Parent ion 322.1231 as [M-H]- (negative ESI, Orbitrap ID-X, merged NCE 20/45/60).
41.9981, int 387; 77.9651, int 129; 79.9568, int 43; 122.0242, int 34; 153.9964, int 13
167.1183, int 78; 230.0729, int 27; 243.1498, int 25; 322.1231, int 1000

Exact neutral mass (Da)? 323.1304
Formulas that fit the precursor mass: C15H21N3O3S (0.0 ppm), C14H23ClFNO4 (+1.3 ppm), C15H18F5NO (-1.5 ppm), C12H19F2N3O5 (+3.4 ppm), C10H21F4N3O2S (+4.1 ppm); 18 CHNOPSFCl formulas within 5 ppm
Best-fit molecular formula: C15H21N3O3S
Determine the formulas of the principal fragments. 167.1183 C9H15N2O-, 79.9568 O3S-, 77.9651 NO2S-, 41.9981 CNO-
Which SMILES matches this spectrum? O=C(NS(=O)(=O)Cc1ccccn1)C1CC1C1CCNCC1
